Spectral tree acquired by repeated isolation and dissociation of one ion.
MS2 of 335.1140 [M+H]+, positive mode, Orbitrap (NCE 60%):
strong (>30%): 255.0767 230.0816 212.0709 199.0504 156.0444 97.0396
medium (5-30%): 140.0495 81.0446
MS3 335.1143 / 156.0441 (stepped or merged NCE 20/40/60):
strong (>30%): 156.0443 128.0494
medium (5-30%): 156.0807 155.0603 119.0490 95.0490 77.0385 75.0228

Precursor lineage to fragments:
C18H15N4O3+, minus C8H9N3O2 gives C10H6NO+
Q: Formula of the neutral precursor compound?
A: C18H14N4O3
Q: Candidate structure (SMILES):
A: O=C(Nc1cccc(-c2ccc3c(c2)OCCO3)n1)c1cnccn1
